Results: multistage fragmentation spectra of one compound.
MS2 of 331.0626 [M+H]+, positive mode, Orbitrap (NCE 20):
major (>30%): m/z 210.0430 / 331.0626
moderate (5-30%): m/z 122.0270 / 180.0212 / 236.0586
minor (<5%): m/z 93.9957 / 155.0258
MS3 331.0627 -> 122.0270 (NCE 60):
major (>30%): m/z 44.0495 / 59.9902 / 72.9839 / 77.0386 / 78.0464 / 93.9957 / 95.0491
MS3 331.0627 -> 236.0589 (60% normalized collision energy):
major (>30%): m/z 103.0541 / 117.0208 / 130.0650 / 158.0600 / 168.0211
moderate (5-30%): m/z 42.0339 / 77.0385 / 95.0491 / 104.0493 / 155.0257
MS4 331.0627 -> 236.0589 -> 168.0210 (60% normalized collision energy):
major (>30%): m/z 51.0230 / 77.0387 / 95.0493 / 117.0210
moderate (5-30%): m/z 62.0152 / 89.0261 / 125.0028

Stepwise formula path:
C12H16ClN4O3S+ -(C9H8ClN3O)-> C3H8NO2S+
C12H16ClN4O3S+ -(CH5NO2S)-> C11H11ClN3O+
- Neutral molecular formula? C12H15ClN4O3S
- Identify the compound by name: 2-[4-(2-chloro-4-methoxyphenyl)-1H-1,2,3-triazol-1-yl]-N-methylethane-1-sulfonamide
- 2D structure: c1cc(-c2cn(CCS(=O)(=O)NC)nn2)c(Cl)cc1OC
